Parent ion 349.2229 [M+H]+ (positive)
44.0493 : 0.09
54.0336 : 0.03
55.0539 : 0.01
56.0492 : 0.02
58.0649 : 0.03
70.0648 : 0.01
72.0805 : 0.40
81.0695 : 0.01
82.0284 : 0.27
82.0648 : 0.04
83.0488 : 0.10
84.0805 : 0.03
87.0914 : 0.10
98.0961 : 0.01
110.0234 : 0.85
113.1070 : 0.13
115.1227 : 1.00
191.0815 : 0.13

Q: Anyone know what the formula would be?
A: C18H28N4O3
Q: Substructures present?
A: amide; tertiary amine; piperidine; piperazine
Q: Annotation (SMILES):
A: CCN1CCN(C(=O)CC2CCN(C(=O)c3ocnc3C)CC2)CC1
Q: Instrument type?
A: Orbitrap ID-X
Q: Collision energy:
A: NCE 60
